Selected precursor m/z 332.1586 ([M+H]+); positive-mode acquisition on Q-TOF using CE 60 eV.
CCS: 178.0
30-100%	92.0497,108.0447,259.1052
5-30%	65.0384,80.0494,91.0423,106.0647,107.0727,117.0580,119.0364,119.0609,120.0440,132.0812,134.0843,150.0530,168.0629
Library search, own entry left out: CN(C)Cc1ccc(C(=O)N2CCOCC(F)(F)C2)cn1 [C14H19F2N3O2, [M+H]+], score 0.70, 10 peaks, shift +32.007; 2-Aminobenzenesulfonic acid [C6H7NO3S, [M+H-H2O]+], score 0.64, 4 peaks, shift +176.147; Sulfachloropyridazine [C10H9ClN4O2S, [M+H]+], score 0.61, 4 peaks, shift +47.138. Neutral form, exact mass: 331.1508. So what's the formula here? C15H20F3N3O2. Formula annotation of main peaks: 259.1052 C12H14F3N2O+, 108.0447 C6H6NO+, 92.0497 C6H6N+. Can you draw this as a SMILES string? N(C)(C)Cc1ccc(C(=O)N2CCCC(O)(C(F)(F)F)C2)cn1.
